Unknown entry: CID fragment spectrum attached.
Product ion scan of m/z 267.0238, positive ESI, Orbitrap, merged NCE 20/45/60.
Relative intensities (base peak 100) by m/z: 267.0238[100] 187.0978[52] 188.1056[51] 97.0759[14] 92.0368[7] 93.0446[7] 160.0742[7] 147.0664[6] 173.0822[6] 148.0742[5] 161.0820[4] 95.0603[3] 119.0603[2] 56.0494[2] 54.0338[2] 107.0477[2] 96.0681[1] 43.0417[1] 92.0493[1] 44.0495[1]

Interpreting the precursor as [M+H]+ gives M = 267.0238 - 1.0073, i.e. 266.0165 Da.
Allowing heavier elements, C10H11BrN4 fits at -0.7 ppm (RDBE 7).
What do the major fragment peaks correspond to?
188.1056 C10H12N4+, loss of a bromine radical (Br)
187.0978 C10H11N4+, loss of hydrogen bromide (BrH)
160.0742 C8H8N4+, loss of C2H4Br
93.0446 C5H5N2+, loss of C5H7BrN2
92.0368 C5H4N2+, loss of C5H8BrN2
Bond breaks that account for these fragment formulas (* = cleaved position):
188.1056 *c1c[nH]c(-c2nnc3n2CCCC3)c1
187.0978 *c1c[nH]c(-c2nnc3n2CCCC3)c1
Pretty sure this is Brc1c[nH]c(-c2nnc3n2CCCC3)c1 - formula checks out as C10H11BrN4.
